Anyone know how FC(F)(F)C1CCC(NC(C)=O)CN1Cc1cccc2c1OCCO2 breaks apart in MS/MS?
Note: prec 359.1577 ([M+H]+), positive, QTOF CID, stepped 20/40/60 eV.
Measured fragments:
77.0387 = 8% [C6H5+], 91.0545 = 4% [C7H7+], 93.0701 = 3% [C7H9+], 103.0544 = 4% [C8H7+], 105.0337 = 5% [C7H5O+], 121.0652 = 3% [C8H9O+], 149.0601 = 100% [C9H9O2+], 359.1584 = 6% [C17H22F3N2O3+]
Collision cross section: 170.8
